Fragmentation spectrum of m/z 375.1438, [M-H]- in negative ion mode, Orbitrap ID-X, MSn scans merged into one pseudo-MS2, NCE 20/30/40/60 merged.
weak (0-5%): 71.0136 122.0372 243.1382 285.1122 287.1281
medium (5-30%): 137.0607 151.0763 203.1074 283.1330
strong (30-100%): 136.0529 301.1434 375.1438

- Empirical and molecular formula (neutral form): C20H24O7
- Note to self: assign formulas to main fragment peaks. 301.1434 C18H21O4-; 283.1330 C18H19O3-; 151.0763 C9H11O2-; 137.0607 C8H9O2-; 136.0529 C8H8O2-
- Any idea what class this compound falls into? Terpene lactones
- Biosynthetic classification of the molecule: Terpenoids / Triterpenoids
- Putative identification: Ailanthone
- Report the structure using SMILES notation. C=C1C(O)C2(O)OCC34C(CC5C(C)=CC(=O)C(O)C5(C)C23)OC(=O)CC14
- From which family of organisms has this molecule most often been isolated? Simaroubaceae
